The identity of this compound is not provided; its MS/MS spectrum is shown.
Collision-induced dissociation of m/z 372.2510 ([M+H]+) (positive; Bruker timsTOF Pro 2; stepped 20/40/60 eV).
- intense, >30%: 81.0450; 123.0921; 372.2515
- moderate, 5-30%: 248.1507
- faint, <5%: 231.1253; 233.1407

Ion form [M+H]+; neutral M computed as 372.2510 - 1.0073 = 371.2437.
Filtering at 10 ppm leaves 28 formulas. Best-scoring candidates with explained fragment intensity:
C19H29N7O +1.0 ppm, 100%
C19H37N3S2 +2.2 ppm, 100%
C18H33N3O5 +4.6 ppm, 100%
C19H34FN3OS +8.2 ppm, 98%
C17H36F2NO3P +9.8 ppm, 98%
Peak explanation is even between C19H29N7O and C19H37N3S2. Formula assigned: C19H29N7O (+1.0 ppm, RDBE 9).
Fragment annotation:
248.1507 C12H18N5O+, loss of C7H12N2
123.0921 C7H11N2+, loss of C12H19N5O
81.0450 C4H5N2+, loss of C15H25N5O
The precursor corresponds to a C19H29N7O species with structure CNC(=O)c1nc(C)c(C)c(N2CCC(NCc3cn(C(C)C)cn3)C2)n1.
